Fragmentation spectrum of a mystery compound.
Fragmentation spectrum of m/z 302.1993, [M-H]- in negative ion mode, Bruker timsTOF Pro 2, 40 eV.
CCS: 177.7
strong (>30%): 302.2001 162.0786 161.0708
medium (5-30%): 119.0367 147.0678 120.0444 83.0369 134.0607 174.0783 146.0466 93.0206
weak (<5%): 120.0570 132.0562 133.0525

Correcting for [M-H]-, the parent compound comes out at 302.1993 + 1.0073 = 303.2066 Da.
With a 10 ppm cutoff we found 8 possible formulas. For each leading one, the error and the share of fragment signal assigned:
C16H25N5O +2.2 ppm, 100%
C14H30N3O2P -3.3 ppm, 62%
C15H30ClN3O -3.8 ppm, 62%
C15H29NO5 +6.6 ppm, 85%
The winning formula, C16H25N5O, shows a +2.2 ppm deviation and RDBE 7.
Proposed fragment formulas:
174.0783 C8H8N5-, loss of C8H16O
162.0786 C7H8N5-, loss of C9H16O
147.0678 C7H7N4-, loss of C9H17NO
146.0466 C6H4N5-, loss of C10H20O
Substructure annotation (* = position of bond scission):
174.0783 *CNc1c(C)c(C)nc2ncnn12
162.0786 *Nc1c(C)c(C)nc2ncnn12
147.0678 *c1c(C)c(C)nc2ncnn12
Everything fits Cc1nc2ncnn2c(NCC2CCOC2C(C)(C)C)c1C, a C16H25N5O molecule.
